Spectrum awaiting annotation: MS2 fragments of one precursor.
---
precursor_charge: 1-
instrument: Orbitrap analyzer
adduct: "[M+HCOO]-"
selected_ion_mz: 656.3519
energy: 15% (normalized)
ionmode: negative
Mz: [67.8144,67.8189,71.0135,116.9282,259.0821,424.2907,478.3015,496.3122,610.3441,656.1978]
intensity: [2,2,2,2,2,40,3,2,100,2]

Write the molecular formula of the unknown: C29H49N5O9
Chemical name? Destruxin Ed1
Translate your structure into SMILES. CCC(C)C1NC(=O)C2CCCN2C(=O)C(CC(O)CO)OC(=O)CCNC(=O)C(C)N(C)C(=O)C(C(C)C)N(C)C1=O
Natural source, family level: Clavicipitaceae
